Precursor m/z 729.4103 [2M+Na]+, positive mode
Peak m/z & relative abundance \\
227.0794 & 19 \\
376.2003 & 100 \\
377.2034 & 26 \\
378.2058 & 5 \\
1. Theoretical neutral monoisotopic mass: 353.2103
2. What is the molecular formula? C21H27N3O2
3. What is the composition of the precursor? C42H54N6NaO4+
4. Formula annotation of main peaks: 376.2003 C21H27N3NaO2+; 227.0794 C11H12N2NaO2+
5. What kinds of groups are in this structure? amide; urea; benzene ring
6. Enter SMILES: CC(=O)Nc1cccc(C(C)NC(=O)N(C)C(C)c2ccc(C)cc2)c1
7. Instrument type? Bruker timsTOF Pro 2
8. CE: 20/40/60 eV combined
9. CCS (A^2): 265.9
